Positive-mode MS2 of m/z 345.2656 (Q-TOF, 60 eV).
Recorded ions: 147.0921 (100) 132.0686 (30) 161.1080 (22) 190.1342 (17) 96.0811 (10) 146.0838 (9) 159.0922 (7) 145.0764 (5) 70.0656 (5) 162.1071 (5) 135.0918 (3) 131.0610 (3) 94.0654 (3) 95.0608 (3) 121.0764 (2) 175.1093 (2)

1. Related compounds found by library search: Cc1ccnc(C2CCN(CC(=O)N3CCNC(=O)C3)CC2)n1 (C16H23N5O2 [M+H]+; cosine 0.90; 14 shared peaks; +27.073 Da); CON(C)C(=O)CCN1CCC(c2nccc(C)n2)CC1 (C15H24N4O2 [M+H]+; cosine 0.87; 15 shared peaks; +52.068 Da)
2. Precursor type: [M+H]+
3. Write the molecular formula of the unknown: C20H32N4O
4. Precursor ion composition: C20H33N4O+
5. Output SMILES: Cc1ccnc(C2CCN(CCC(=O)NCC3CCCCC3)CC2)n1
